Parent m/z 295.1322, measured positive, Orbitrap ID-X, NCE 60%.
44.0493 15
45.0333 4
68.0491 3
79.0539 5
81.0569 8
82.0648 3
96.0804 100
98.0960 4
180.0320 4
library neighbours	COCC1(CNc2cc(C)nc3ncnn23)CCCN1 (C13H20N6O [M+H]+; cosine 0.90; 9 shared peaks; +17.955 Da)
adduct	[M+H]+
formula	C14H19ClN4O
smiles	COCC1(CNc2nc(C)c(C#N)cc2Cl)CCCN1
